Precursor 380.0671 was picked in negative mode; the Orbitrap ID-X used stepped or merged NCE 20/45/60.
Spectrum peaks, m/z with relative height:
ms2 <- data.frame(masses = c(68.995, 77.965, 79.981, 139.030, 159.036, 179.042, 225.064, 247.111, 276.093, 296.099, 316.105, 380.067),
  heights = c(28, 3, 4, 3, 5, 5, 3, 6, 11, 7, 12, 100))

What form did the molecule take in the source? [M-H]-. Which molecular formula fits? C17H14F3N3O2S. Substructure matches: sulfonamide, benzene ring, pyrazole, trifluoromethyl. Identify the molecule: celecoxib. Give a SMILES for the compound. Cc1ccc(-c2cc(C(F)(F)F)nn2-c2ccc(S(N)(=O)=O)cc2)cc1.
